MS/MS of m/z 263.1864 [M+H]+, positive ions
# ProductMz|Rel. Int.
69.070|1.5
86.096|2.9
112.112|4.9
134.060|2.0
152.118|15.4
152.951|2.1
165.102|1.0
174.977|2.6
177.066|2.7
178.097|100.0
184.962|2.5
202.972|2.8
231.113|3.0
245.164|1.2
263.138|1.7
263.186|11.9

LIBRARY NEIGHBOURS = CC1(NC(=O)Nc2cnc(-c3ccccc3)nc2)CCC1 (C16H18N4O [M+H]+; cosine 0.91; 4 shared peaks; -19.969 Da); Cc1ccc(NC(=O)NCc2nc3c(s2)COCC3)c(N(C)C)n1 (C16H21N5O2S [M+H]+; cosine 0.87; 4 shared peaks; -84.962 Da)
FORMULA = C14H22N4O
SMILES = CC1CC(NC(=O)Nc2cnc(C(C)(C)C)nc2)C1
INSTRUMENT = Orbitrap ID-X
COLLISION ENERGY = NCE 30%
